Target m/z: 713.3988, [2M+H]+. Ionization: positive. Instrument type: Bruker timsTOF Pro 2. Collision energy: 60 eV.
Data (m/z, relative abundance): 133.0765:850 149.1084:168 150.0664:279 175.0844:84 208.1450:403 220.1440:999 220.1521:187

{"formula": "C18H24N6O2", "fragments": "220.1440 C12H18N3O+, 208.1450 C11H18N3O+, 150.0664 C7H8N3O+, 149.1084 C9H13N2+, 133.0765 C8H9N2+", "rdbe": "10", "smiles": "CCN1C(=O)CCC(CNC(=O)c2ccc(C)nn2)C1c1cnn(C)c1"}
